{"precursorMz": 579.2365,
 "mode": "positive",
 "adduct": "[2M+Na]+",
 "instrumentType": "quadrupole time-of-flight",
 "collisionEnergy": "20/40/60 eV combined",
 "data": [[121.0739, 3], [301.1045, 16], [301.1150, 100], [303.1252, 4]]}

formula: C12H17F3N2O2
smiles: NC(=O)C1CCC(NC(=O)C2(C(F)(F)F)CCC2)C1
